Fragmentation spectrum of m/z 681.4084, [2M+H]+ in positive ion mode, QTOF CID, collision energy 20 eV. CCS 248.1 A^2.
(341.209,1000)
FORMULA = C18H24N6O
FRAGMENTS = 341.209 C18H25N6O+
